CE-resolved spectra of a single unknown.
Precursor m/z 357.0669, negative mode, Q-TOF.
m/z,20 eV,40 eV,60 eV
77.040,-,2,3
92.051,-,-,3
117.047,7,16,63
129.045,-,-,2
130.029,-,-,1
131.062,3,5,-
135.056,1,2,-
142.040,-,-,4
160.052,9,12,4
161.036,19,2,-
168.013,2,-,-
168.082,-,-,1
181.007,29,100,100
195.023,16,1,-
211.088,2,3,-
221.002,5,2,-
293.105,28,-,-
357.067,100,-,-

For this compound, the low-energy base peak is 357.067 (C16H13N4O4S-) and the high-energy base peak is 181.007 (C7H5N2O2S-).
- Anyone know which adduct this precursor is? [M-H]-
- Molecular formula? C16H14N4O4S
- Record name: 4-[2-(1,1-dioxo-2H-1lambda6,2,4-benzothiadiazin-2-yl)acetamido]benzamide
- Top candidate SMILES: NC(=O)c1ccc(NC(=O)CN2C=Nc3ccccc3S2(=O)=O)cc1
